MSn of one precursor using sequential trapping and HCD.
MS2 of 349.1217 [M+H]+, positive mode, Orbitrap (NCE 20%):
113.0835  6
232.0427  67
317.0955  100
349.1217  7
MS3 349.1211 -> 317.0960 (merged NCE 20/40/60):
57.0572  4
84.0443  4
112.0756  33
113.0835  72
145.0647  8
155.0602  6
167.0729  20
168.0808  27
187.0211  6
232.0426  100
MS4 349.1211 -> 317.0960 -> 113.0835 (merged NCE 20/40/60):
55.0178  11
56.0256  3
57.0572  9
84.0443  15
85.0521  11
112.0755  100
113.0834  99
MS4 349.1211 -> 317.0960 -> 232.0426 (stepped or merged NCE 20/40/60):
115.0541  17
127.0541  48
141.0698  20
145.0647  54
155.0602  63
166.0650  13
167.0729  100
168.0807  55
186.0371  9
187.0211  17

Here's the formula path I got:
C17H21N2O4S+ -(CH4O)-> C16H17N2O3S+ -(C10H6NO2S)-> C6H11NO+
C17H21N2O4S+ -(CH4O)-> C16H17N2O3S+ -(C4H7NO)-> C12H10NO2S+
1. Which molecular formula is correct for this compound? C17H20N2O4S
2. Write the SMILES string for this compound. COCCCNC(=O)C(C)N1c2cccc3cccc(c23)S1(=O)=O
